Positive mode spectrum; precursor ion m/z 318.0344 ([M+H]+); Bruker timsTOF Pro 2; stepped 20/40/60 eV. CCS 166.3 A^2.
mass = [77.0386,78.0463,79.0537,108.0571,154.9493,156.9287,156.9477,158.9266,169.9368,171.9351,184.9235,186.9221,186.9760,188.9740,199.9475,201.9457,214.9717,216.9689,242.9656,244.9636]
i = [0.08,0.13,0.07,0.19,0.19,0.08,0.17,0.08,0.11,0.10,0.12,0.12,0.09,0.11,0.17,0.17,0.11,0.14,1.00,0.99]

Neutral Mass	317.0263
Formula	C12H16BrNO4
Precursor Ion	C12H17BrNO4+
Diagnostic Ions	77.0386 = phenyl
Rdbe	5
Groups	amide, alcohol, methoxy, benzene ring, aryl bromide
Smiles	COc1cc(C(=O)NCCCO)cc(OC)c1Br
Name	4-bromo-N-(3-hydroxypropyl)-3,5-dimethoxybenzamide
